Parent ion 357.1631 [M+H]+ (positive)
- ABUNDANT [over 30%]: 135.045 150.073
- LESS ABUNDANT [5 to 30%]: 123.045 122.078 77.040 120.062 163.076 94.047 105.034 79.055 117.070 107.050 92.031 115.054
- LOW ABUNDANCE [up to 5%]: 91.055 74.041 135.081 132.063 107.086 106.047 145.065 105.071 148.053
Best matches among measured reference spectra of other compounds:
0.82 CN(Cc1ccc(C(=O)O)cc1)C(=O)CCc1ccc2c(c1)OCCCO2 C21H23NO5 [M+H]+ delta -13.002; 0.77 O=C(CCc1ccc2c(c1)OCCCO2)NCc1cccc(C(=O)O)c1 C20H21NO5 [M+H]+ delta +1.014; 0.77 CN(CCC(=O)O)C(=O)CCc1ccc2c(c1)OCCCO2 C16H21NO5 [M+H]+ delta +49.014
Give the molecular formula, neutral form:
C17H22F2N2O4
Q: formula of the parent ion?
C17H23F2N2O4+
What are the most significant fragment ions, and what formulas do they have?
150.073 C6H10F2NO+; 122.078 C5H10F2N+; 120.062 C5H8F2N+; 117.070 C6H10FO+; 94.047 C3H6F2N+
Structure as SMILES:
O=C(NCc1ccc2c(c1)OCCCO2)C1COCCN1CC(F)F
Instrument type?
Bruker timsTOF Pro 2
CE:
60 eV
CCS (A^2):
182.9
